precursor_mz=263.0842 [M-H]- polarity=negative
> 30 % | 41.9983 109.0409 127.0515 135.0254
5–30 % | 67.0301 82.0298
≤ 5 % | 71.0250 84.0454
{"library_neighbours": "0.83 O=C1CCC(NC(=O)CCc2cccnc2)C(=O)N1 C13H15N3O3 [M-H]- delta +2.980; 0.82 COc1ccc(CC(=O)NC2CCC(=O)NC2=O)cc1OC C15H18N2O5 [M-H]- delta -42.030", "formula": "C13H13FN2O3", "precursor_ion": "C13H12FN2O3-", "rdbe": "8", "smiles": "c1(CC(=O)NC2CCC(=O)NC2=O)ccc(F)cc1", "instrument": "Orbitrap ID-X", "collision_energy": "NCE 60%"}
